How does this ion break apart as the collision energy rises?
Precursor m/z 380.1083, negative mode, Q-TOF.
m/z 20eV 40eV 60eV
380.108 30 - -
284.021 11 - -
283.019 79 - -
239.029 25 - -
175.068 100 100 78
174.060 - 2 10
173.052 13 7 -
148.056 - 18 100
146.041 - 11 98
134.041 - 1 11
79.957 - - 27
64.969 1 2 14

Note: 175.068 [C10H8FN2-] is the top peak at low CE, replaced by 148.056 [C9H7FN-] once the energy is high.
Which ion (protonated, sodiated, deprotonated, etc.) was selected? [M-H]-. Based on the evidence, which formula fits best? C17H20FN3O4S. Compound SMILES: O=C(O)C(Cc1c[nH]c2cc(F)ccc12)NS(=O)(=O)N1CC2CCC1C2.
